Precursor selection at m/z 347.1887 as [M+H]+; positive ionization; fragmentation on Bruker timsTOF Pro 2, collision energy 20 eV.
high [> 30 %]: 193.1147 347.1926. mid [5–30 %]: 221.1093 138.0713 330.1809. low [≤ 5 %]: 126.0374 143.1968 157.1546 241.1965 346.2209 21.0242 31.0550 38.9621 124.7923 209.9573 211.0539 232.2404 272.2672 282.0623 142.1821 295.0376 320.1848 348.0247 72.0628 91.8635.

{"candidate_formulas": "C18H23FN4O2 (+2.7 ppm), C10H22N10O4 (-3.3 ppm), C10H28ClFN8S (-4.6 ppm), C11H28FN4O5P (+9.5 ppm); 44 CHNOPSFCl formulas within 10 ppm", "formula": "C18H23FN4O2", "fragments": "193.1147 C11H14FN2+, 138.0713 C8H9FN+, 31.0550 C2H7+", "rdbe": "9", "smiles": "Fc1ccccc1N1CCN(Cc2nnc(C3CCCOC3)o2)CC1"}
